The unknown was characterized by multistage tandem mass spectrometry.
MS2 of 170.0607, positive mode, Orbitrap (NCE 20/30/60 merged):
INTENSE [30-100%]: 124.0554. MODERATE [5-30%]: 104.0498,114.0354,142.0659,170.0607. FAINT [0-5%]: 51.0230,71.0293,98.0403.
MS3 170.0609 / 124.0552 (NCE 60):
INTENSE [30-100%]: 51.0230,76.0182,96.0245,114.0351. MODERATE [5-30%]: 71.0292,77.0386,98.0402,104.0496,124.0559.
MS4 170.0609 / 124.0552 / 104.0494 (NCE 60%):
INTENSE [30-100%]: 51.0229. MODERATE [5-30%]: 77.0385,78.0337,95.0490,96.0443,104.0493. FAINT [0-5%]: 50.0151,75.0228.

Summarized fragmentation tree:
C8H9FNO2+, minus CH2O2 gives C7H7FN+, minus FH gives C7H6N+
1. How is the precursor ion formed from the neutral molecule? [M+H]+
2. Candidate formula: C8H8FNO2
3. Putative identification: potassium 2-(3-fluoropyridin-2-yl)propanoate
4. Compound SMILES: CC(C(=O)O)c1ncccc1F
